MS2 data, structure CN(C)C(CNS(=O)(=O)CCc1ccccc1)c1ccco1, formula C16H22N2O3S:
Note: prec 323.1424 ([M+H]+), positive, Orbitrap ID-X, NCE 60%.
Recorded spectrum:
105.070   999 = C8H9+ | 109.052   75 = C6H7NO+ | 81.034   70 = C5H5O+ | 46.065   62 = C2H8N+ | 79.054   61 = C6H7+ | 80.050   59 = C5H6N+ | 103.054   44 = C8H7+ | 95.049   20 = C6H7O+
